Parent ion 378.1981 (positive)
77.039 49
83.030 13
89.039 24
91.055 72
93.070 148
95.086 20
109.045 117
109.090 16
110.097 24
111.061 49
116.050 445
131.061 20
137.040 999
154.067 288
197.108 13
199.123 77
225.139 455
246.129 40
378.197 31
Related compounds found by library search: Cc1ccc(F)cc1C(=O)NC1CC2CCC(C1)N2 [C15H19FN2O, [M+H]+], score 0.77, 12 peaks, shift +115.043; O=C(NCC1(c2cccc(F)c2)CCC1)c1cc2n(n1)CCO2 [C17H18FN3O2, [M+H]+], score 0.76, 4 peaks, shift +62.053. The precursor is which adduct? [M+H]+. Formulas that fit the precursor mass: C23H24FN3O (+1.3 ppm), C12H27ClF3N7O (-2.5 ppm), C14H30ClF2N3O4 (+4.1 ppm), C15H28F5N3S (-4.2 ppm); 57 CHNOPSFCl formulas within 10 ppm. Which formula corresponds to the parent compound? C23H24FN3O. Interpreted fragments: 225.139 C15H17N2+, 137.040 C8H6FO+, 116.050 C8H6N+. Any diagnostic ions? 109.045 = fluorobenzyl. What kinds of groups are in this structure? amide, tertiary amine, nitrile, benzene ring, piperidine, pyrrolidine, aryl fluoride. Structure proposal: Cc1cc(F)ccc1C(=O)NC1CC2CCC(C1)N2Cc1ccc(C#N)cc1. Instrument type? Bruker timsTOF Pro 2. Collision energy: 40 eV. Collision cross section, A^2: 200.9.
